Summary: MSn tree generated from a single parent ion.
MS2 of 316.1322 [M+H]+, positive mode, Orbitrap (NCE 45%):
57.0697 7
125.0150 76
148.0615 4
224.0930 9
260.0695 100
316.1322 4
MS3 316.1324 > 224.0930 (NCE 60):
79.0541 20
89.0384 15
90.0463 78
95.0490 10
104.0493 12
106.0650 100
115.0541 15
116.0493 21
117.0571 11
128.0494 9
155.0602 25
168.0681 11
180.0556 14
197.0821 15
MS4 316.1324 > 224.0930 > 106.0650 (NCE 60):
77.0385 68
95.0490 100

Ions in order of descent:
C16H19ClN5+ -(C4H9Cl)-> C12H10N5+
- What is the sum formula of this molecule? C16H18ClN5
- Molecular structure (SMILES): CCC(C)Nc1ncnc2c1cnn2Cc1ccc(Cl)cc1
